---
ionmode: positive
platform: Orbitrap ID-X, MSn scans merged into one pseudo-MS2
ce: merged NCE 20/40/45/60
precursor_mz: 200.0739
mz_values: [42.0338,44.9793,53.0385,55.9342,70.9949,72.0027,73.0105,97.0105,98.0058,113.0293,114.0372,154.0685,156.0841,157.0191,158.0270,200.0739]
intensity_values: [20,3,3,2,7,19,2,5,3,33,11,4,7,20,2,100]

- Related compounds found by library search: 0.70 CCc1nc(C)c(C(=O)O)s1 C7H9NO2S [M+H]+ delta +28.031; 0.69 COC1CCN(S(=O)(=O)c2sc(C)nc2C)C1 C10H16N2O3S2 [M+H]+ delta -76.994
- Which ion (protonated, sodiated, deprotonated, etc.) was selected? [M+H]+
- What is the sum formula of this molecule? C9H13NO2S
- Fragmentation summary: 157.0191 C6H7NO2S+; 156.0841 C8H14NS+; 114.0372 C5H8NS+; 113.0293 C5H7NS+; 97.0105 C5H5S+
- Ring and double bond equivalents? 4
- Report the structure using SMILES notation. Cc1nc(CC(C)C)c(C(=O)O)s1
